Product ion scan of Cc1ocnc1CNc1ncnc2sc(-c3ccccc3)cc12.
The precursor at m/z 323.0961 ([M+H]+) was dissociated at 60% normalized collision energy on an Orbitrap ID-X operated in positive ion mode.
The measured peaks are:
strong (>30%): 43.0178 69.0332 96.0441 [C5H6NO+] 211.0325 [C12H7N2S+] 228.0590 [C12H10N3S+]
weak (<5%): 114.0547 140.0493 168.0681 174.0371 186.0371 201.0480 229.0431
